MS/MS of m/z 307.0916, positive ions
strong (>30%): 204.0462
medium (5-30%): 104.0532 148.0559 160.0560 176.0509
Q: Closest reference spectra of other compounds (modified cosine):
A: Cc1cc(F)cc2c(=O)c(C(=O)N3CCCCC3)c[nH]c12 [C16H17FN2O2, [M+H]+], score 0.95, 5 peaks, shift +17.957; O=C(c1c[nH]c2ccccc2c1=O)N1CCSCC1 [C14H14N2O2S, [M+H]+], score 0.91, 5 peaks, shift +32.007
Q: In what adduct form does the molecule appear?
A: [M+H]+
Q: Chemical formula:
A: C15H15FN2O2S
Q: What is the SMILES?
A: Cc1cc(F)cc2c(=O)c(C(=O)N3CCSCC3)c[nH]c12
Q: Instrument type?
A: Bruker timsTOF Pro 2
Q: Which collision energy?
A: 40 eV
Q: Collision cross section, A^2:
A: 169.0
